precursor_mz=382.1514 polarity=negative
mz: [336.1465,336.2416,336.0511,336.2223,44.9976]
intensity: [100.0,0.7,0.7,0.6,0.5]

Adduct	[M+HCOO]-
Formula	C18H19N5O2
Fragments	336.1465 C18H18N5O2-
Smiles	CCOc1nccnc1N1CCC(NC(=O)c2ccc(C#N)cc2)C1
Name	4-CYANO-N-[1-(3-ETHOXYPYRAZIN-2-YL)PYRROLIDIN-3-YL]BENZAMIDE
Instrument	Orbitrap ID-X
Collision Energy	NCE 15%
